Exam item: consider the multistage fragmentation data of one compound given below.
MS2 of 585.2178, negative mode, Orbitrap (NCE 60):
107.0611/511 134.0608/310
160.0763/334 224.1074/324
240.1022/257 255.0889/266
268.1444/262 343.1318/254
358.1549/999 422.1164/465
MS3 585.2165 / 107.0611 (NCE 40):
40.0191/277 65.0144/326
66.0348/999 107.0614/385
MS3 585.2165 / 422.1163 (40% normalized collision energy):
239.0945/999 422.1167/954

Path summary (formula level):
C32H33N4O5S-, minus C26H26N2O5S gives C6H7N2-
Q: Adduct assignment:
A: [M-H]-
Q: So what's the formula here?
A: C32H34N4O5S
Q: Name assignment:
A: Orexin 2 Receptor Agonist
Q: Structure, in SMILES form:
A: COc1ccc(-c2cccc(C(=O)N(C)C)c2)cc1S(=O)(=O)Nc1cccc(NCCNC(=O)c2cccc(C)c2)c1
